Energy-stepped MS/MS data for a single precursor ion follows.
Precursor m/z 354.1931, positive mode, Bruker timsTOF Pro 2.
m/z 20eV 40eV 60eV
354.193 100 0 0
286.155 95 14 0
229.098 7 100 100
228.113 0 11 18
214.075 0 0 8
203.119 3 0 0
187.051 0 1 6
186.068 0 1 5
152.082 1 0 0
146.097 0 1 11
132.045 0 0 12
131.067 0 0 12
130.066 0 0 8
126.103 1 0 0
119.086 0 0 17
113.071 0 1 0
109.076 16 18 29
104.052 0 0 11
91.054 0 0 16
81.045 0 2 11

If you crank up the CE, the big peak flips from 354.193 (C19H24N5O2+) to 229.098 (C13H13N2O2+).
Adduct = [M+H]+
Fragments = 286.155 C16H20N3O2+; 229.098 C13H13N2O2+; 228.113 C13H14N3O+; 119.086 C9H11+; 109.076 C6H9N2+; 91.054 C7H7+; 81.045 C4H5N2+
Formula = C19H23N5O2
Smiles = CC(C)c1cccc(-n2cc(O)c(C(=O)NCCCn3cccn3)n2)c1
